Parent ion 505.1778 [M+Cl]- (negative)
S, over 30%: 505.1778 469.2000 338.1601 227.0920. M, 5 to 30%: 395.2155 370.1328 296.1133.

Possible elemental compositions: C20H36F2N2O4S2 (-0.1 ppm), C23H30N6O3S (-3.4 ppm), C23H35F5S2 (-3.5 ppm); 108 CHNOPSFCl formulas within 5 ppm
From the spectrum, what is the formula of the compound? C23H30N6O3S
Precursor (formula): C23H30ClN6O3S-
Can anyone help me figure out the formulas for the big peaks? 469.2000 C23H29N6O3S-
functional_groups: amide, thioether, benzene ring, pyrimidine
Structural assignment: CCCn1c(=O)c2ccc(C(=O)NC3CCCC3)cc2n2c(SCC(=O)NC(C)C)nnc12
Instrument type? Orbitrap ID-X
Which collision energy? stepped or merged NCE 15/20/60
